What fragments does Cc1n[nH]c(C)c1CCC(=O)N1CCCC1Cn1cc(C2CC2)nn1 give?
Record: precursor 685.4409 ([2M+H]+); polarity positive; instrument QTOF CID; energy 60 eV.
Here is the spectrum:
109.0767 12 [C6H9N2+],
126.0920 31 [C7H12NO+],
234.1606 100 [C13H20N3O+],
343.2255 2 [C18H27N6O+]
Ion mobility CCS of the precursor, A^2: 252.5
